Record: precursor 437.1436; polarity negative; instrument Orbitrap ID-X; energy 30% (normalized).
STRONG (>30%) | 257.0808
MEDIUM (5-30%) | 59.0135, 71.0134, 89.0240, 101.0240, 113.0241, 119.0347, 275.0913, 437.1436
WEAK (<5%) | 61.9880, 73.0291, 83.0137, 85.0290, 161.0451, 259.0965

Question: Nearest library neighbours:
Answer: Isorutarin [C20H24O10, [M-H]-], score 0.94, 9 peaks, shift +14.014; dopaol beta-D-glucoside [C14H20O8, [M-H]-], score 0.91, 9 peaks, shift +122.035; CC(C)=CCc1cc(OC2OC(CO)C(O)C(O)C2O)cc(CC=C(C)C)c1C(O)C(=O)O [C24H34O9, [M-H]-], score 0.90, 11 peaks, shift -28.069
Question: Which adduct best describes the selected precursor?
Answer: [M-H]-
Question: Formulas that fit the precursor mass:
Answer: C17H25ClF6N2O2 (0.0 ppm), C22H27FO6S (-0.8 ppm), C21H26O10 (-3.9 ppm); 122 CHNOPSFCl formulas within 5 ppm
Question: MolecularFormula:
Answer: C21H26O10
Question: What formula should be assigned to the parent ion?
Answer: C21H25O10-
Question: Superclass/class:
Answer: 1-benzopyrans
Question: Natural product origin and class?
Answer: Polyketides; Chromanes; Chromones
Question: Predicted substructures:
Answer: phenol; alcohol; glycoside; benzene ring
Question: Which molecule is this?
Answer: Monnieriside g
Question: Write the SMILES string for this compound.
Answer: Cc1cc(=O)c2c(O)c3c(cc2o1)OC(C(C)(C)OC1OC(CO)C(O)C(O)C1O)C3
Question: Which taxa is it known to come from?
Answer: Cnidium monnieri
